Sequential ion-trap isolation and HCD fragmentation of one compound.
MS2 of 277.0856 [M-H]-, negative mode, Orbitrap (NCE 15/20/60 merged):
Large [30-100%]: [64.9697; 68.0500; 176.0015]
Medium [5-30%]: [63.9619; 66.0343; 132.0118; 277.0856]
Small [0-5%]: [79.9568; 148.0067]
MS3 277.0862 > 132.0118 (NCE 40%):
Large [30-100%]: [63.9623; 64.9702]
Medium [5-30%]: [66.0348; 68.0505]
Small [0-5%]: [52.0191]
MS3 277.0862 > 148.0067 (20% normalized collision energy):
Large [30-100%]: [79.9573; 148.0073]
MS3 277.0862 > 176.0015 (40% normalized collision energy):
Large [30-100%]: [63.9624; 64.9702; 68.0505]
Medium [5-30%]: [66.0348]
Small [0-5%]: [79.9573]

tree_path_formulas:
C10H17N2O5S- -(C6H11NO3)-> C4H6NO2S-
C10H17N2O5S- -(C6H11NO2)-> C4H6NO3S-
C10H17N2O5S- -(C5H11NO)-> C5H6NO4S-
1. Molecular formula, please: C10H18N2O5S
2. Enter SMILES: C=CCC(NS(=O)(=O)N1CCOC(C)C1)C(=O)O
